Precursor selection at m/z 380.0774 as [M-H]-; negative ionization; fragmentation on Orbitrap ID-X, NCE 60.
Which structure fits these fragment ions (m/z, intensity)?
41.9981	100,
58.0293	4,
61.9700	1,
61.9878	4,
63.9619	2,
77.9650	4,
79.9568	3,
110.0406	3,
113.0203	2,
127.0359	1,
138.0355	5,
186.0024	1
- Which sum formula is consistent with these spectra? C18H17F2NO4S
- Candidate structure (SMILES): C(c1cccc(F)c1F)S(=O)(=O)NC(=O)CC1OCCc2ccccc21
